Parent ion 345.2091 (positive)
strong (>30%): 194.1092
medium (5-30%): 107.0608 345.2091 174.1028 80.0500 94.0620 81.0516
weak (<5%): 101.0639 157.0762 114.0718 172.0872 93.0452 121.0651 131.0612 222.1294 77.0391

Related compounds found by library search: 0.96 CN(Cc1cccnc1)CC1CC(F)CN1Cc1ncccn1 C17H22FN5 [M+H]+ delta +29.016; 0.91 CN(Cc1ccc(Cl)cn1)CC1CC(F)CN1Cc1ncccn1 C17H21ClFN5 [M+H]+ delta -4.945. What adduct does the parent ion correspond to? [M+H]+. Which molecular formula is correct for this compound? C19H25FN4O. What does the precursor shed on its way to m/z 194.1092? C9H13NO. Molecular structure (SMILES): CN(Cc1ccc(CO)cc1)CC1CC(F)CN1Cc1ncccn1. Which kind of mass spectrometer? Bruker timsTOF Pro 2. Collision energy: 20/40/60 eV combined. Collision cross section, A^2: 178.7.
